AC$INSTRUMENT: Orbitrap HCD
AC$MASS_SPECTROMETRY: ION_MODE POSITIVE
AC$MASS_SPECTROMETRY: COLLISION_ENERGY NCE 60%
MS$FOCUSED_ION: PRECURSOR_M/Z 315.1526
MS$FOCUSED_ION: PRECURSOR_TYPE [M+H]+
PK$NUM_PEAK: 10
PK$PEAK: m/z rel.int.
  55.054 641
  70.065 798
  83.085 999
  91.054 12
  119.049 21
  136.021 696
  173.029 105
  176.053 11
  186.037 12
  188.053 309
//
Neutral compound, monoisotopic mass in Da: 314.1453. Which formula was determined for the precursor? C18H23N2OS+. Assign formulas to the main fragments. 188.053 C11H10NS+, 136.021 C7H6NS+, 83.085 C6H11+, 70.065 C4H8N+, 55.054 C4H7+. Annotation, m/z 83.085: C6H11+. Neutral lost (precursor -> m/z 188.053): C7H13NO. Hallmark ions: 70.065 = pyrrolinium (proline/pyrrolidine immonium). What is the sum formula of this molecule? C18H22N2OS. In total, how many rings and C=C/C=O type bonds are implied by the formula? 9. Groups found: amide, benzene ring, pyrrolidine, thiazole. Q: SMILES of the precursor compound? O=C(C1CCCCC1)N1CCCC1c1nc2ccccc2s1.
